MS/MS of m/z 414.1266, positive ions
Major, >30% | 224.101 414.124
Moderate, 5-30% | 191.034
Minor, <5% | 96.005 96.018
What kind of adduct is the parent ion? [M+Na]+. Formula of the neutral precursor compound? C19H22FN3O3S. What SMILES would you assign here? NC(=O)COC1CCN(CC(=O)NC(c2ccc(F)cc2)c2cccs2)C1. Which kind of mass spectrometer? Bruker timsTOF Pro 2. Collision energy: 40 eV. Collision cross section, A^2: 201.1.
